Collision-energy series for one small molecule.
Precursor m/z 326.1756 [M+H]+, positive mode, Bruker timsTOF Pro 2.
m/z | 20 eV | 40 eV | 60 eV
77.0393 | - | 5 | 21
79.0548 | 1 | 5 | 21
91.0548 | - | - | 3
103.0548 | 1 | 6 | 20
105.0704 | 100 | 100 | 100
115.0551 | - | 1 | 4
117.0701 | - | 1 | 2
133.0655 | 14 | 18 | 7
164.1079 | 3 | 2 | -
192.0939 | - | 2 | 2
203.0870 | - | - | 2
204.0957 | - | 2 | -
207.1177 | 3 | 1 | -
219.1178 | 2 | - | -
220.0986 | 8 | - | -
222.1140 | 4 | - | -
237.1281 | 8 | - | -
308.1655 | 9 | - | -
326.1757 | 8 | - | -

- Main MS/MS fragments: 133.0655 C9H9O+, 105.0704 C8H9+, 103.0548 C8H7+, 79.0548 C6H7+, 77.0393 C6H5+
- Predicted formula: C20H23NO3
- Annotated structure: Cc1ccc(CN(CCO)C(=O)C2OCCc3ccccc32)cc1
